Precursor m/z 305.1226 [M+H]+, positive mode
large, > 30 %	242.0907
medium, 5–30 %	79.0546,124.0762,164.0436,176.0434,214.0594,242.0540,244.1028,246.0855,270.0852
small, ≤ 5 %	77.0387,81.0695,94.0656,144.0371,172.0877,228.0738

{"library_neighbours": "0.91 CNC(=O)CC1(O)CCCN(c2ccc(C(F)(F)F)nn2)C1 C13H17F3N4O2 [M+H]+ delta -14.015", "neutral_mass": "304.1147", "candidate_formulas": "C12H15F3N4O2 (+2.0 ppm), C10H12N10O2 (+2.8 ppm), C9H19F3N4O2S (-9.1 ppm); 42 CHNOPSFCl formulas within 10 ppm", "formula": "C12H15F3N4O2", "groups": "amide, alcohol, piperidine, trifluoromethyl", "smiles": "NC(=O)CC1(O)CCCN(c2ccc(C(F)(F)F)nn2)C1", "name": "2-{3-hydroxy-1-[6-(trifluoromethyl)pyridazin-3-yl]piperidin-3-yl}acetamide", "instrument": "Bruker timsTOF Pro 2", "collision_energy": "40 eV", "ccs": "162.0"}
